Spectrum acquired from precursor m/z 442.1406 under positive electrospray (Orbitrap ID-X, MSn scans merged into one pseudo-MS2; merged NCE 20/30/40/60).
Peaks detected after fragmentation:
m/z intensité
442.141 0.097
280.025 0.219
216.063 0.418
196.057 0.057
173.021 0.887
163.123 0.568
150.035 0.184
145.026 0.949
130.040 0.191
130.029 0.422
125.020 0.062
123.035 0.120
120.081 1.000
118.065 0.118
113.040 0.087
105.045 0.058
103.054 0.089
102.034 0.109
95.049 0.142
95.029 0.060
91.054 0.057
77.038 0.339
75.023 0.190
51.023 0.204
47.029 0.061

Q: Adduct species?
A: [M+H]+
Q: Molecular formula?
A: C20H22F3N3O3S
Q: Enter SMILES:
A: O=C(NCCS(=O)(=O)N1CCN(c2ccccc2)CC1)c1ccccc1C(F)(F)F
